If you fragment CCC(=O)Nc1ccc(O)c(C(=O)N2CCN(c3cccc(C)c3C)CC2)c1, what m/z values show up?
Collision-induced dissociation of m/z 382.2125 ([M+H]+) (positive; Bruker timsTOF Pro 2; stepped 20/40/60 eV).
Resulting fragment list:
80.050  0.07 (C5H6N+); 108.045  0.15 (C6H6NO+); 133.089  0.14 (C9H11N+); 148.113  0.29 (C10H14N+); 164.071  0.07 (C9H10NO2+); 191.155  1.00 (C12H19N2+); 192.066  0.76 (C10H10NO3+); 382.213  0.69 (C22H28N3O3+)
Collision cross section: 197.1
